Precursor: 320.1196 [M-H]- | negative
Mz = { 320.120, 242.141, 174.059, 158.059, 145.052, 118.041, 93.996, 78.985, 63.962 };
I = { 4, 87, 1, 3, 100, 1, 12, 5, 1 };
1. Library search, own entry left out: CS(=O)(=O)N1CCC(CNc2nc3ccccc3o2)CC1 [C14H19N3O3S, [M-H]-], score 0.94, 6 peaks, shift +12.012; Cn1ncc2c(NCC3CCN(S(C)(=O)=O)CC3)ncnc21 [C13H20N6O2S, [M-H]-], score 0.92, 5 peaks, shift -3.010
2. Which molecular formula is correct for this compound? C14H19N5O2S
3. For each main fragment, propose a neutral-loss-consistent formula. 242.141 C13H16N5-, 158.059 C8H6N4-, 145.052 C7H5N4-, 93.996 CH4NO2S-, 78.985 CH3O2S-
4. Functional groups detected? sulfonamide; pyridine; piperidine; pyrimidine
5. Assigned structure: CS(=O)(=O)N1CCC(CNc2ncnc3cnccc23)CC1
6. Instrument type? Orbitrap ID-X
7. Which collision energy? NCE 45
